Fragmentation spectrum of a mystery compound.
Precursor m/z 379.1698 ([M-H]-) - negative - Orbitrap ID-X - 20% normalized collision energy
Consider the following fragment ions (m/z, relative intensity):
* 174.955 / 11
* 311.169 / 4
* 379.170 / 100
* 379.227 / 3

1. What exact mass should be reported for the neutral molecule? 380.1770
2. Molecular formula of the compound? C19H28N2O4S
3. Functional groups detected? amide, sulfonamide, benzene ring, piperidine
4. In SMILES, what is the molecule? CC(=O)Nc1cc(S(=O)(=O)N2CCCC(CC3CCOC3)C2)ccc1C
